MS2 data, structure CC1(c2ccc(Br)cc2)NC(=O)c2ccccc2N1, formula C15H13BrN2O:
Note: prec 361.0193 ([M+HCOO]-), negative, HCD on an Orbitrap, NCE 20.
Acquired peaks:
- +++, above 30% of base peak: 315.015, 159.057, 44.998
- +, below 5%: 78.919
